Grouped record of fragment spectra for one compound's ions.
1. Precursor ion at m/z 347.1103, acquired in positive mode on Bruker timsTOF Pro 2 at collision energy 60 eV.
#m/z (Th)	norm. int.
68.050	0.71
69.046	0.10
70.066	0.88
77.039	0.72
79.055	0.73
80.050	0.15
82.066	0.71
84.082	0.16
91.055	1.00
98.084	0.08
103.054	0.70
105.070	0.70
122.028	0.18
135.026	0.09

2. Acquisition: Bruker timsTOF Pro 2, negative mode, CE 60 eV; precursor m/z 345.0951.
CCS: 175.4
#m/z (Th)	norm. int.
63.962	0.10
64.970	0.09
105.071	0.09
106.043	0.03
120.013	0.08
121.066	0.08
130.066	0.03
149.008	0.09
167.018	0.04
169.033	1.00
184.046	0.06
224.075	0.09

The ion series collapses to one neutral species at 346.1030 from 347.1103 as [M+H]+, 346.1024 from 345.0951 as [M-H]-.
Which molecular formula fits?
C14H22N2O4S2
Q: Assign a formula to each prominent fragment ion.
from the [M-H]- precursor, 224.075 C11H14NO2S-; 169.033 C8H9O2S-; 105.071 C8H9-; 64.970 HO2S-; 63.962 O2S-
Assigned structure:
CCc1ccccc1S(=O)(=O)N(CCNS(C)(=O)=O)C1CC1
